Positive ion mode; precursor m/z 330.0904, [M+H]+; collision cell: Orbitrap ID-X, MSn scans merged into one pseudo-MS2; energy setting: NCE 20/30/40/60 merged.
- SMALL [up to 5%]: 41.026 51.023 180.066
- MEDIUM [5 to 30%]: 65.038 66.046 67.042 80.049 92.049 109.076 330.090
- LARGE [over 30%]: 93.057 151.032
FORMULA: C16H15N3O3S
SMILES: COC(=O)c1cccc(C(=O)NC(=S)NCc2cccnc2)c1
